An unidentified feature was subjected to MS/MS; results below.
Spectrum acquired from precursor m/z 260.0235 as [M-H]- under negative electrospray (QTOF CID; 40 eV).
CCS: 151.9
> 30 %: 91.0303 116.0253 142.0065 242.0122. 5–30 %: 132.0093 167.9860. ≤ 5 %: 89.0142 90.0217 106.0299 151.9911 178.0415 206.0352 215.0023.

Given [M-H]-, one obtains M = 260.0235 + 1.0073 = 261.0308 Da.
Candidates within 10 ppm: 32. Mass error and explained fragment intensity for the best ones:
C7H5F2N5O4 -0.7 ppm, 99%
C12H8ClN3O2 +1.0 ppm, 99%
C11H8N3O3P +1.7 ppm, 99%
C10H7N5O2S -4.9 ppm, 99%
Equally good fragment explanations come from C12H8ClN3O2 and C7H5F2N5O4. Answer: C12H8ClN3O2, with +1.0 ppm error and RDBE 10.
Interpretation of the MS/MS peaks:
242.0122 C12H5ClN3O-, loss of water (H2O)
167.9860 C7H3ClNO2-, loss of C5H4N2
142.0065 C6H5ClNO-, loss of C6H2N2O
132.0093 C7H2NO2-, loss of C5H5ClN2
116.0253 C6H2N3-, loss of C6H5ClO2
91.0303 C5H3N2-, loss of C7H4ClNO2
Cleaved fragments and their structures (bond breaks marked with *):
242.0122 *c1cc(Cl)ccc1NC(=O)c1cc(C#N)c[nH]1
167.9860 *C(=O)Nc1ccc(Cl)cc1O
142.0065 *Nc1ccc(Cl)cc1O
132.0093 *C(=O)Nc1ccc(*)cc1O
Hence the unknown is N#Cc1c[nH]c(C(=O)Nc2ccc(Cl)cc2O)c1, corresponding to C12H8ClN3O2.
